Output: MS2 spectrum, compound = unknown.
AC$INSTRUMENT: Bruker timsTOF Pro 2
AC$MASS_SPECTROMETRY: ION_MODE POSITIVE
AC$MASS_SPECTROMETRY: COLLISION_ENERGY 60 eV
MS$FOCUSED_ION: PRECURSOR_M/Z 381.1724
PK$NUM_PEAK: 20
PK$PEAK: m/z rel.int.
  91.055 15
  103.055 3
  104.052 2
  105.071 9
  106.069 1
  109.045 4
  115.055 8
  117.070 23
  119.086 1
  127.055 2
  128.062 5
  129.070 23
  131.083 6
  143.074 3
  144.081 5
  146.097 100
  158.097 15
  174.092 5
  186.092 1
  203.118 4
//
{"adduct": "[M+H]+", "formula": "C21H21FN4O2", "smiles": "NC(=O)C1(c2ccccc2)CCN(Cc2nc(Cc3cccc(F)c3)no2)C1"}
